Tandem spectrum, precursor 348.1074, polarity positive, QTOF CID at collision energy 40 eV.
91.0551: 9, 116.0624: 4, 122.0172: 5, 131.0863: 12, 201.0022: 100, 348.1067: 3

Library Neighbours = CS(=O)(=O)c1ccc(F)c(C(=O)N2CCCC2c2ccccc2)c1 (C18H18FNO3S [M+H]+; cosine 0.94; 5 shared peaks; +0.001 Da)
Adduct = [M+H]+
Neutral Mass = 347.0991
Candidate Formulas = C17H17NO7 (-1.1 ppm), C18H18FNO3S (+2.8 ppm), C10H22NO10P (+5.7 ppm), C12H27Cl2N3S2 (-6.4 ppm), C11H21ClF2N3O3P (+6.9 ppm); 80 CHNOPSFCl formulas within 10 ppm
Formula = C18H18FNO3S
Smiles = CS(=O)(=O)c1ccc(F)c(C(=O)N2CCC(c3ccccc3)C2)c1
Name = 1-(2-fluoro-5-methanesulfonylbenzoyl)-3-phenylpyrrolidine
